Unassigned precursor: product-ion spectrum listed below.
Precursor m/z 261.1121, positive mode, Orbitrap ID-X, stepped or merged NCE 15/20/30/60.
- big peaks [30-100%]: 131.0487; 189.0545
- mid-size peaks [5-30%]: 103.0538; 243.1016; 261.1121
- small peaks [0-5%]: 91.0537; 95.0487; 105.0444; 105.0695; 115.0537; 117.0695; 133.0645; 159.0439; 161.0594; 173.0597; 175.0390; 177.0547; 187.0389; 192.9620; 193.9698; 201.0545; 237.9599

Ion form [M+H]+; neutral M computed as 261.1121 - 1.0073 = 260.1048.
For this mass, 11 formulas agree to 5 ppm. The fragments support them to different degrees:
C15H16O4 -0.1 ppm, 97%
C6H18FN4O4P -0.6 ppm, 95%
C13H18F2OS +0.7 ppm, 61%
C8H16N6O2S -2.8 ppm, 61%
C9H17N4O3P +3.8 ppm, 58%
Result: C15H16O4 (-0.1 ppm, RDBE 8). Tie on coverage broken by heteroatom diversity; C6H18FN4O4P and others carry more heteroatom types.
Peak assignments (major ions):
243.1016 C15H15O3+, loss of water (H2O)
189.0545 C11H9O3+, loss of C4H8O
159.0439 C10H7O2+, loss of C5H10O2
131.0487 C9H7O+, loss of C6H10O3
103.0538 C8H7+, loss of C7H10O4
Fragmentation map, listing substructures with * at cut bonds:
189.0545 *Cc1c(OC)ccc2ccc(=O)oc12
159.0439 *Cc1c(*)ccc2ccc(=O)oc12
Answer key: Isomeranzin (C15H16O4); SMILES COc1ccc2ccc(=O)oc2c1CC(=O)C(C)C
Compound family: Coumarins and derivatives
